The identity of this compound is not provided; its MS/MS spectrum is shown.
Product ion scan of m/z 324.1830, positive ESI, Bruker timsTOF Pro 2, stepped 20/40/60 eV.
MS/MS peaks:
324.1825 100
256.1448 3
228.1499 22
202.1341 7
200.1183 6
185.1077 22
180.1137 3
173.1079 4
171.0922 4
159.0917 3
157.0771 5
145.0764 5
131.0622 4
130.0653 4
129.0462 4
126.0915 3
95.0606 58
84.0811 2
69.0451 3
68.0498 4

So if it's [M+H]+, the molecule itself is 324.1830 - 1.0073 = 323.1757 Da.
Q: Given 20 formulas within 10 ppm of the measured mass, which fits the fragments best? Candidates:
C15H22FN5O2 -0.1 ppm, 98%
C16H26N3O2P -1.7 ppm, 98%
C18H21N5O +3.4 ppm, 95%
Coverage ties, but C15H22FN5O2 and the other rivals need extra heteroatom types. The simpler C18H21N5O is right (+3.4 ppm; RDBE 11).
Can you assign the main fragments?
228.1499 C14H18N3+, loss of C4H4N2O
202.1341 C12H16N3+, loss of C6H6N2O
200.1183 C12H14N3+, loss of C6H8N2O
185.1077 C12H13N2+, loss of C6H9N3O
157.0771 C10H9N2+, loss of C8H13N3O
145.0764 C9H9N2+, loss of C9H13N3O
95.0606 C5H7N2+, loss of C13H15N3O
Structure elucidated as CC(C(=O)N1CCCN(c2ccccc2C#N)CC1)n1cccn1; its formula is C18H21N5O.
